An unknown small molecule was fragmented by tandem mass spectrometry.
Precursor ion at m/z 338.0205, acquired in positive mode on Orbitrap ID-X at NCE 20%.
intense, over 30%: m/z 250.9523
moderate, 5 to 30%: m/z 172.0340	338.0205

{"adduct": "[M+H]+", "formula": "C15H16BrNOS", "smiles": "Brc1cc(CN2CCOCC2)c(-c2ccccc2)s1"}
